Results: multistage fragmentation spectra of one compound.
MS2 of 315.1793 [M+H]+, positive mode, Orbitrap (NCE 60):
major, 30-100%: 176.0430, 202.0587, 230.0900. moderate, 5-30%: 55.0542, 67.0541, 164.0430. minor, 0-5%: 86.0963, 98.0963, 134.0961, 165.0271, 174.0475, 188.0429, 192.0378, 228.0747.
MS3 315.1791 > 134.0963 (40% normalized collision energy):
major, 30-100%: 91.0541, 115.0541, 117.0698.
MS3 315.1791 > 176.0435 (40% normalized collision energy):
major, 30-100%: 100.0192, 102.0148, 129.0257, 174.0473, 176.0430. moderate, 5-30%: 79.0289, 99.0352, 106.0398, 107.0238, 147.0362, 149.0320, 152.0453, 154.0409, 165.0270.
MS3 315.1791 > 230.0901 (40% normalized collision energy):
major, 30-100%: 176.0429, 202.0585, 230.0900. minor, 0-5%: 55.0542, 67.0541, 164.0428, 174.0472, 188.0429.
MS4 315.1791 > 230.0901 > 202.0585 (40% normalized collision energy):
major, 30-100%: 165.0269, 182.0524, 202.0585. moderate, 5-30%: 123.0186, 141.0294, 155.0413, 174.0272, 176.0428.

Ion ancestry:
C15H22F3N4+ -(C6H10F3N3)-> C9H12N+
C15H22F3N4+ -(C9H17N)-> C6H5F3N3+
C15H22F3N4+ -(C5H11N)-> C10H11F3N3+ -(C2H4)-> C8H7F3N3+
{"formula": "C15H21F3N4", "smiles": "FC(F)(F)c1ccnc(N2CCC(N3CCCCC3)CC2)n1"}
